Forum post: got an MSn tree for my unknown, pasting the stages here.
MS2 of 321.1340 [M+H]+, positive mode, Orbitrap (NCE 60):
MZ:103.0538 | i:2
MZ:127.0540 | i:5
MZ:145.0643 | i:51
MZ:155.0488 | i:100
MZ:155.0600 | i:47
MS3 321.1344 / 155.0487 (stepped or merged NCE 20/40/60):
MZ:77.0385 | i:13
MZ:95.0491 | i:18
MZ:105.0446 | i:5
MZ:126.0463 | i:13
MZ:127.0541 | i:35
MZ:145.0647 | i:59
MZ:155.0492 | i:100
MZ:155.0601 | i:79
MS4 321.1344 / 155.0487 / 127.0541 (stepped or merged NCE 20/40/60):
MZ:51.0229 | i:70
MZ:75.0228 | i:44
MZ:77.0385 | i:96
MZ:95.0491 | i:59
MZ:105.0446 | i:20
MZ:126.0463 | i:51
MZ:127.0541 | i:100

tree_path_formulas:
C18H17N4O2+, minus C7H10N4O gives C11H7O+, minus CO gives C10H7+
What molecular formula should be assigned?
C18H16N4O2
Enter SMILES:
c1ccc2cc(C(=O)NCCNC(=O)c3cnccn3)ccc2c1
